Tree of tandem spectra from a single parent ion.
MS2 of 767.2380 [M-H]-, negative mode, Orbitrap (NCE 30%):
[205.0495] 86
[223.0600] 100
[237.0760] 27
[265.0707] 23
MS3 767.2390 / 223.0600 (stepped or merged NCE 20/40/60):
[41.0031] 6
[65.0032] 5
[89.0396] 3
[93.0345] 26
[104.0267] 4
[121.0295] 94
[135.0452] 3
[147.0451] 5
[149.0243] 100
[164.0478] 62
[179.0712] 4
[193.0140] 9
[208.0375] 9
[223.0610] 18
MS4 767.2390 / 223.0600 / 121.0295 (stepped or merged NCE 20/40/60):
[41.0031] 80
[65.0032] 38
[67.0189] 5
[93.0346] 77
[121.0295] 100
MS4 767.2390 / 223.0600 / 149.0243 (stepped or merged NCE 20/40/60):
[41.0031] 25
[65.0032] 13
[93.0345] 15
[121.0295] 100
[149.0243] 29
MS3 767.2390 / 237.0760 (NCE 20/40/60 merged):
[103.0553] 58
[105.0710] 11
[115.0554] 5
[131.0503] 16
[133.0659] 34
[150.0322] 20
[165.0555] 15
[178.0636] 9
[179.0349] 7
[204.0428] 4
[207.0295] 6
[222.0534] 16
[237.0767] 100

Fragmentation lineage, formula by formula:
C35H43O19-, minus C24H32O14 gives C11H11O5-, minus C4H6O3 gives C7H5O2-
C35H43O19-, minus C24H32O14 gives C11H11O5-, minus C3H6O2 gives C8H5O3-
C35H43O19-, minus C23H30O14 gives C12H13O5-
formula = C35H44O19
np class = Shikimates and Phenylpropanoids > Lignans
smiles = COc1cc(C=CC(=O)OCC2OC(OC3(CO)OC(CO)C(O)C3OC(=O)C=Cc3cc(OC)c(OC)c(OC)c3)C(O)C(O)C2O)cc(OC)c1O
name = Tenuifoliside C
main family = Polygalaceae
